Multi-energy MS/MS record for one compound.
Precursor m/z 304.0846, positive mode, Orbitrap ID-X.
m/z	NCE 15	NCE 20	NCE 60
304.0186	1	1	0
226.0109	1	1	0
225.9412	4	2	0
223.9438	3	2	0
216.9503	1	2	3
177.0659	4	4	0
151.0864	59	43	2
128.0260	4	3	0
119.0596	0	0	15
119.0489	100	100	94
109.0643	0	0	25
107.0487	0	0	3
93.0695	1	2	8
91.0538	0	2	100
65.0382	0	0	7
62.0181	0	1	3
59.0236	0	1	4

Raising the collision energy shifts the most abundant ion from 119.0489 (C8H7O+) to 91.0538 (C7H7+).
Adduct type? [M+H]+. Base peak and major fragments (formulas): 151.0864 C8H11N2O+; 119.0489 C8H7O+; 91.0538 C7H7+. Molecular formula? C15H14ClN3O2. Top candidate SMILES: Cc1ccccc1C(=O)NNC(=O)Nc1ccc(Cl)cc1.
